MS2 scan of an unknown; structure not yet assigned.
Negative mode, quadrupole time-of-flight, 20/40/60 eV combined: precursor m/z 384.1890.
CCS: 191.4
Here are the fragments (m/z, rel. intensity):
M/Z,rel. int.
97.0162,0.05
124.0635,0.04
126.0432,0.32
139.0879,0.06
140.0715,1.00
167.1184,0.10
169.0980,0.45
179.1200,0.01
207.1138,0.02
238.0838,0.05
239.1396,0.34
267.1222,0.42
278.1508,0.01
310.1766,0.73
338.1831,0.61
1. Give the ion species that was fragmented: [M+HCOO]-
2. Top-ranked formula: C15H25N5O4
3. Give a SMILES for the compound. CCNC(=O)C(NC(=O)c1cn(C2COCC2OC)nn1)C(C)C
